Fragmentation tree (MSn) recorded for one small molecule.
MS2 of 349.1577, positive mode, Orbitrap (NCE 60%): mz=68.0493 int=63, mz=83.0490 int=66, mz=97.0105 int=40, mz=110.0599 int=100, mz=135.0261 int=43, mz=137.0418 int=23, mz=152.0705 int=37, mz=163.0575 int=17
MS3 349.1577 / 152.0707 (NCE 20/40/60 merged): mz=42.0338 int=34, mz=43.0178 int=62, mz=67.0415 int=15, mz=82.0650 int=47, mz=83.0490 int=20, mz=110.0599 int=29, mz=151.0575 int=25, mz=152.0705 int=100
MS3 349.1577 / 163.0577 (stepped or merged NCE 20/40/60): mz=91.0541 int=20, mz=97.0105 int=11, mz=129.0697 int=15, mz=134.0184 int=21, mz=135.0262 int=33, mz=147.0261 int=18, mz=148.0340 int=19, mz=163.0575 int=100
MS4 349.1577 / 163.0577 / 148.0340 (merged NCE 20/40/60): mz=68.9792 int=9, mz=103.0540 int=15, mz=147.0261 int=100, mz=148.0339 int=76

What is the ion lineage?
C18H25N2O3S+, minus C10H15NOS gives C8H10NO2+
C18H25N2O3S+, minus C8H14N2O3 gives C10H11S+, minus CH3 gives C9H8S+
adduct	[M+H]+
formula	C18H24N2O3S
smiles	Cc1noc(C)c1CCC(=O)NCC1(c2ccsc2)CCOCC1
